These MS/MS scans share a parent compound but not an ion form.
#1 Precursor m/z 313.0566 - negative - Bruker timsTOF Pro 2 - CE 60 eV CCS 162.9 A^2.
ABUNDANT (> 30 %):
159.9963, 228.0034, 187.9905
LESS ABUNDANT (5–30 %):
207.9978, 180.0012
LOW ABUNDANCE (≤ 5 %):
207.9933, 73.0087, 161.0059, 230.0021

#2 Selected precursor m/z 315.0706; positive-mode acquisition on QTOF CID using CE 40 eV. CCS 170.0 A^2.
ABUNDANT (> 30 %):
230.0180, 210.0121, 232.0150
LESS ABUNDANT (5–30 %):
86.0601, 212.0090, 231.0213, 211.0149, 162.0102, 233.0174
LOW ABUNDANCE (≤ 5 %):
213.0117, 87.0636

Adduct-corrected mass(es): 314.0639 from 313.0566 as [M-H]-, 314.0633 from 315.0706 as [M+H]+.
{"formula": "C14H13ClF2N2O2", "fragments": "from the [M-H]- precursor, 228.0034 C10H5ClF2NO-; 187.9905 C10H3ClNO-; 180.0012 C9H4ClFN-; 159.9963 C9H3ClN-", "name": "2-{[6-chloro-2-(difluoromethyl)quinolin-4-yl]oxy}-N-ethylacetamide", "smiles": "CCNC(=O)COc1cc(C(F)F)nc2ccc(Cl)cc12"}
